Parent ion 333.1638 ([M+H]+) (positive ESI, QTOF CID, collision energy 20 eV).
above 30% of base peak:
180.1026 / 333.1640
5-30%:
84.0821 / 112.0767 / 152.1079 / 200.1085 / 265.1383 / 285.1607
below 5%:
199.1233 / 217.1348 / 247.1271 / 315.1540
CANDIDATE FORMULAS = C18H24N2O2S (+2.0 ppm), C17H26ClFO3 (+3.2 ppm), C15H25F5S (-9.6 ppm); 52 CHNOPSFCl formulas within 10 ppm
FORMULA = C18H24N2O2S
FRAGMENTS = 285.1607 C17H21N2O2+; 200.1085 C13H14NO+; 180.1026 C10H14NO2+; 152.1079 C9H14NO+; 112.0767 C6H10NO+
NEUTRAL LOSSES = CH4S (methanethiol) to 285.1607
RDBE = 8
GROUPS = amide; thioether; benzene ring; piperidine
SMILES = CSCc1cccc(NC(=O)C2CCCN(C(=O)C3CC3)C2)c1
